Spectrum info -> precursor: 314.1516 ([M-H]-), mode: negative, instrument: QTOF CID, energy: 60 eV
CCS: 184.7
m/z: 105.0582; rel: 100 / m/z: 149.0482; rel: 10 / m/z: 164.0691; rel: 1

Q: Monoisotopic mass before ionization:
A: 315.1583
Q: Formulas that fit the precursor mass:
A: C10H21N9OS (-0.3 ppm), C9H23ClFN7O2 (+0.9 ppm), C17H21N3O3 (+1.9 ppm), C12H27F2N3S2 (-8.2 ppm); 34 CHNOPSFCl formulas within 10 ppm
Q: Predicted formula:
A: C17H21N3O3
Q: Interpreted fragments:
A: 149.0482 C8H7NO2-, 105.0582 C7H7N-
Q: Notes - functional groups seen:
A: ester; amide; methoxy; aniline nitrogen; benzene ring
Q: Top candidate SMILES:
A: COC(=O)c1ccc(C)c(NCc2ccc(C(=O)N(C)C)[nH]2)c1
